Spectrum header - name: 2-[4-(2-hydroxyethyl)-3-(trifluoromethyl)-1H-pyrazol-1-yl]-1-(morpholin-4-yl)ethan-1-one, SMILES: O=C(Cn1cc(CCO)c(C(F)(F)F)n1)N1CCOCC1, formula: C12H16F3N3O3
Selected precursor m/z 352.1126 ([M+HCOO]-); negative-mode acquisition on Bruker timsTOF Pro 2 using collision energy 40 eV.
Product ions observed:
strong (>30%): 143.042 [C6H5F2N2-] 163.051 [C8H7N2O2-] 193.060 [C7H8F3N2O-]
medium (5-30%): 123.036 123.056 [C6H7N2O-] 237.047 [C11H7F2N2O2-] 237.051
